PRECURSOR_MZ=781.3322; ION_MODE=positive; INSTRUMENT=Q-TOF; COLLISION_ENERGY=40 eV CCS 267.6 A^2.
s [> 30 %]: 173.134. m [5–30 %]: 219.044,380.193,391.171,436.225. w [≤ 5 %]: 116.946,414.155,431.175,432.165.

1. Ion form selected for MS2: [2M+H]+
2. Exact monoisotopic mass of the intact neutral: 390.1613
3. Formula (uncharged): C20H26N2O4S
4. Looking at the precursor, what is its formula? C40H53N4O8S2+
5. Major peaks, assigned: 219.044 C7H11N2O4S+; 173.134 C13H17+
6. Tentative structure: CC(C)c1ccc2c(c1)C(NC(=O)c1coc(S(=O)(=O)N(C)C)c1)CCC2
7. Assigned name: 5-(dimethylsulfamoyl)-N-[(1R)-7-(propan-2-yl)-1,2,3,4-tetrahydronaphthalen-1-yl]furan-3-carboxamide
